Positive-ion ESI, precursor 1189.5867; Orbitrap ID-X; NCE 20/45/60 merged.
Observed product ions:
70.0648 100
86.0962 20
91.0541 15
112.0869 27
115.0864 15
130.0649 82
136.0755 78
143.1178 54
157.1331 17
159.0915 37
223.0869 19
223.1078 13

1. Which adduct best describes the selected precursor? [M+Na]+
2. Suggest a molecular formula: C56H78N16O12
3. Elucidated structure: CCNC(=O)C1CCCN1C(=O)C(CCCN=C(N)N)NC(=O)C(CC(C)C)NC(=O)C(C)NC(=O)C(Cc1ccc(O)cc1)NC(=O)C(CO)NC(=O)C(Cc1c[nH]c2ccccc12)NC(=O)C(Cc1cnc[nH]1)NC(=O)C1CCC(=O)N1
4. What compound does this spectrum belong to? Alarelin
